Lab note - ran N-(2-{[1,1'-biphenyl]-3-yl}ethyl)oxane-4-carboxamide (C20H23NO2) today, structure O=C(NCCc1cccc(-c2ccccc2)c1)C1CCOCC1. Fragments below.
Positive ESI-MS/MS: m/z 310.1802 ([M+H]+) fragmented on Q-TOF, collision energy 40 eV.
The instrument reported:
data = [
    (67.055, 121, "C5H7+"),
    (85.065, 198, "C5H9O+"),
    (103.054, 25, "C8H7+"),
    (141.070, 25),
    (153.070, 49, "C12H9+"),
    (165.070, 206, "C13H9+"),
    (166.078, 452, "C13H10+"),
    (178.078, 25, "C14H10+"),
    (179.086, 312, "C14H11+"),
    (181.102, 999, "C14H13+")
]
Collision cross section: 174.9
